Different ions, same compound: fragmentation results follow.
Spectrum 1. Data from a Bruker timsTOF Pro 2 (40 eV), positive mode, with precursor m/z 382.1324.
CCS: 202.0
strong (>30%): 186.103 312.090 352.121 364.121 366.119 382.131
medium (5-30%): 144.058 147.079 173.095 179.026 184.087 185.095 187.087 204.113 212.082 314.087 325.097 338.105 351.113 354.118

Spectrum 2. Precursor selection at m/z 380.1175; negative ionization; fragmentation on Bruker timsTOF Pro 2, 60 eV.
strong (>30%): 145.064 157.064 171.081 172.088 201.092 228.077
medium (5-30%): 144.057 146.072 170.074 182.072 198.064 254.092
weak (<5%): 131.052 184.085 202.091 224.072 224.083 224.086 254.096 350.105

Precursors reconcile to 381.1251 from 382.1324 as [M+H]+; 381.1248 from 380.1175 as [M-H]-.
1. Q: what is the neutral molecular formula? C21H20ClN3O2
2. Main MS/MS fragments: from the [M-H]- precursor, 228.077 C12H10N3O2-, 172.088 C10H10N3-, 146.072 C8H8N3-, 145.064 C10H9O-, 144.057 C8H6N3-
3. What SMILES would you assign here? O=C(Nc1ccc2[nH]c(C3CCCO3)nc2c1)C1CC1c1ccccc1Cl
